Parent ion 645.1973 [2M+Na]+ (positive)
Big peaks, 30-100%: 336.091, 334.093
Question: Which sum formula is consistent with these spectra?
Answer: C14H18ClN3O3
Question: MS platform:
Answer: Bruker timsTOF Pro 2
Question: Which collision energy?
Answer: 40 eV
Question: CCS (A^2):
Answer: 250.7
